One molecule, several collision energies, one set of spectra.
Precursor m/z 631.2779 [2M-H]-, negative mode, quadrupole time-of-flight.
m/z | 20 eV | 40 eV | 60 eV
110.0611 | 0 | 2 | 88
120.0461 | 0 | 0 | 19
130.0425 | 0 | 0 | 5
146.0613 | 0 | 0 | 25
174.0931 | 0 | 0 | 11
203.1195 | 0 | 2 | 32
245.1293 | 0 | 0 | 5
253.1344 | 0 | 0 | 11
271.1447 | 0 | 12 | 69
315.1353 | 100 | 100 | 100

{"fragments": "315.1353 C17H19N2O4-; 271.1447 C16H19N2O2-; 253.1344 C16H17N2O-; 203.1195 C12H15N2O-; 174.0931 C11H12NO-; 146.0613 C9H8NO-; 120.0461 C7H6NO-; 110.0611 C6H8NO-", "formula": "C17H20N2O4", "smiles": "c1(C(=O)N2CCCN(C(=O)C3CC3)CC2)cccc(C(=O)O)c1"}
